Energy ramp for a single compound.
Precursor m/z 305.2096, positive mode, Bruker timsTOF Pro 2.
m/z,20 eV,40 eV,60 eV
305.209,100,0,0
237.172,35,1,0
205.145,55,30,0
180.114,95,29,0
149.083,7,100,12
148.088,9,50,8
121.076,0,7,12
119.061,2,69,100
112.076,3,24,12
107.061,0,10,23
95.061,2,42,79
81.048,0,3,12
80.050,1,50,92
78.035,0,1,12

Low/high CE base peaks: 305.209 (C15H25N6O+) / 119.061 (C7H7N2+).
{"adduct": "[M+H]+", "fragments": "237.172 C12H21N4O+, 205.145 C11H17N4+, 180.114 C9H14N3O+, 149.083 C7H9N4+, 148.088 C8H10N3+, 121.076 C7H9N2+, 119.061 C7H7N2+, 112.076 C6H10NO+", "formula": "C15H24N6O", "smiles": "COC1CC(c2ncc[nH]2)N(Cc2ncnn2CC(C)C)C1"}
